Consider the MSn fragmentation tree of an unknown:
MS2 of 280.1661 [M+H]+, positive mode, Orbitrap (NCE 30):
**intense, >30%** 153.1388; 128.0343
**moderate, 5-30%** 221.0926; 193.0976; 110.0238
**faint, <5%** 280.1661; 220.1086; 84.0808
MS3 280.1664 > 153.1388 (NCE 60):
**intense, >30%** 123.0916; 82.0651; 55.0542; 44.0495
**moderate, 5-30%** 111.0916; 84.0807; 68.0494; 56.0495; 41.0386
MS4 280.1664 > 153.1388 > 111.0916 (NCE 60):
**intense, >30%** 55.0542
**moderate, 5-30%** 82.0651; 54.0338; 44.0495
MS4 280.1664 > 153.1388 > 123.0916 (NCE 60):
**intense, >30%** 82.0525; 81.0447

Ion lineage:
C14H22N3O3+ -(C5H5NO3)-> C9H17N2+ -(C3H6)-> C6H11N2+
C14H22N3O3+ -(C5H5NO3)-> C9H17N2+ -(C2H6)-> C7H11N2+
FORMULA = C14H21N3O3
SMILES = CCCNC(=O)C1CCCN(C(=O)c2ncoc2C)C1
